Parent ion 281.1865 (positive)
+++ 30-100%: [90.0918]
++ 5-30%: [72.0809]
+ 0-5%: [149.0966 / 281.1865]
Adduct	[M+H]+
Candidate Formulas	C15H24N2O3 (+1.9 ppm), C13H26F2N2S (+2.7 ppm), C13H29O4P (-4.0 ppm), C15H24F4 (-7.8 ppm), C15H27ClF2 (+8.2 ppm); 12 CHNOPSFCl formulas within 10 ppm
Formula	C15H24N2O3
Fragments	149.0966 C10H13O+, 90.0918 C4H12NO+, 72.0809 C4H10N+
Name	3-[(2R)-1-hydroxypropan-2-yl]-3-methyl-1-{[3-(propan-2-yloxy)phenyl]methyl}urea
Smiles	CC(C)Oc1cccc(CNC(=O)N(C)C(C)CO)c1
Instrument	Bruker timsTOF Pro 2
Collision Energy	20 eV
Ccs	175.6
